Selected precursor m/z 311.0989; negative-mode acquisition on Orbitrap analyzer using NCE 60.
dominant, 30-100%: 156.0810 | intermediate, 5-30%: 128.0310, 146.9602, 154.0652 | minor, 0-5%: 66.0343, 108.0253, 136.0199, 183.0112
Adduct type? [M-H]-. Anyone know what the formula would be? C18H14F2N2O. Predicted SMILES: c1cccn1C(C(=O)Nc1cc(F)ccc1F)c1ccccc1.
